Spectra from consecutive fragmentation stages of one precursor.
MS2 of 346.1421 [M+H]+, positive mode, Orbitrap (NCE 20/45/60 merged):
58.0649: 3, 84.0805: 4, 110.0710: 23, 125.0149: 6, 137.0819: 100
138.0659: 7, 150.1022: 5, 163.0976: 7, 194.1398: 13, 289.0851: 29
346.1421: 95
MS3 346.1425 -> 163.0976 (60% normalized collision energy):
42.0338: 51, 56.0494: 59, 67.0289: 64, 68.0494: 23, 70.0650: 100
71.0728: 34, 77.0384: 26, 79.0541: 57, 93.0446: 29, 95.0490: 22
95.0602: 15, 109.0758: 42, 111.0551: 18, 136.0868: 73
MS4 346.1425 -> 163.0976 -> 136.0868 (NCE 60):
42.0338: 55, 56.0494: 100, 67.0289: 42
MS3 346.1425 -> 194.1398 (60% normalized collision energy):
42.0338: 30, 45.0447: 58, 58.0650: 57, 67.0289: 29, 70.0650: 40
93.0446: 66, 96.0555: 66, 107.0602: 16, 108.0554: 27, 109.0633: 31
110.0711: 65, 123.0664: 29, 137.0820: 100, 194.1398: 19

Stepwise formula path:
C17H21ClN5O+ -(C9H10ClNO)-> C8H11N4+ -(CHN)-> C7H10N3+
C17H21ClN5O+ -(C8H5ClO)-> C9H16N5+
Formula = C17H20ClN5O
Smiles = CN1CCN(c2cc(NC(=O)Cc3ccc(Cl)cc3)ncn2)CC1
